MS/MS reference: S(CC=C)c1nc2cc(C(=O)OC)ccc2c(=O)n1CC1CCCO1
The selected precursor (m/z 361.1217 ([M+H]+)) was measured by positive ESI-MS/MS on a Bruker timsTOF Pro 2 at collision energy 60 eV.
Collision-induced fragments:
120.045:13 130.065:7 135.031:10 159.985:7 160.993:8 162.001:8 164.017:16 176.988:24 177.042:8 178.050:36 192.012:14 202.021:8[C10H6N2OS+] 203.045:18[C10H7N2O3+] 220.007:100[C10H6NO3S+] 222.003:7 261.033:16[C12H9N2O3S+]
Ion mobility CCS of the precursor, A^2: 183.8
